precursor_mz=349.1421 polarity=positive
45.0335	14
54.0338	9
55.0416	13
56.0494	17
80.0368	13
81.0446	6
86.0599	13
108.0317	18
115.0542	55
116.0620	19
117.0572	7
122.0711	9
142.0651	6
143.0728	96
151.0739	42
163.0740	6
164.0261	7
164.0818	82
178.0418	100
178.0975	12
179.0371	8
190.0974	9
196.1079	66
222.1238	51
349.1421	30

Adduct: [M+H]+
Determine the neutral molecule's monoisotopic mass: 348.1353
Empirical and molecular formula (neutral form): C17H21ClN4O2
Suggested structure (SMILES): COCc1nc(OC)cc(N2CCN(c3cccc(Cl)c3)CC2)n1
Which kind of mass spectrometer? Orbitrap ID-X, MSn scans merged into one pseudo-MS2
Which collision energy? merged NCE 20/40/45/60
